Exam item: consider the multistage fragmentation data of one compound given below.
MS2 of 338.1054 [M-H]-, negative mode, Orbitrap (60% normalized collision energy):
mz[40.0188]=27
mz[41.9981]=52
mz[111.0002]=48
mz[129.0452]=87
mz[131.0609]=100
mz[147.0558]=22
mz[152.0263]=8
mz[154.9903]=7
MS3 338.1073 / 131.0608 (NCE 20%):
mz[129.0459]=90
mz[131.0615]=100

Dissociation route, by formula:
C19H17ClN3O-, minus C11H10ClNO gives C8H7N2-
Question: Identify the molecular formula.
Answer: C19H18ClN3O
Question: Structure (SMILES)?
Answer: O=C(Cc1c[nH]c2ncccc12)NC1(c2ccc(Cl)cc2)CCC1
